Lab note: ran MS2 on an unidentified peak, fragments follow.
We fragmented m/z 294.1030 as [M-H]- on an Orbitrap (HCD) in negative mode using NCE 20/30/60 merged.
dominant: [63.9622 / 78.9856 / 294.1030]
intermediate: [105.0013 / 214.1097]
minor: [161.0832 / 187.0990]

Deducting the [M-H]- adduct from the precursor gives 294.1030 + 1.0073 = 295.1103 Da.
Searched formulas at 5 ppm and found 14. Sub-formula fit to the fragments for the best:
C12H17N5O2S -0.1 ppm, 100%
C10H11F2N9 -0.9 ppm, 2%
C9H18FN5O3S -3.9 ppm, 85%
C11H21NO6S +4.5 ppm, 85%
C7H12F3N9O -4.8 ppm, 15%
m/z 161.0832 unexplained by C11H21NO6S; explained by C12H17N5O2S as C8H9N4-.
With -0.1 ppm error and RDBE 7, C12H17N5O2S fits the fragments better than the alternatives.
Here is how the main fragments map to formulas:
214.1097 C11H12N5-, loss of CH4O2S
105.0013 C3H5O2S-, loss of C9H11N5
78.9856 CH3O2S-, loss of C11H13N5
63.9622 O2S-, loss of C12H16N5
Substructure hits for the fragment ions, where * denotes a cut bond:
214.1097 *C1CN(c2cc(CCC)nc3ncnn23)C1
78.9856 *S(C)(=O)=O
Solution: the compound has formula C12H17N5O2S and SMILES CCCc1cc(N2CC(S(C)(=O)=O)C2)n2ncnc2n1.
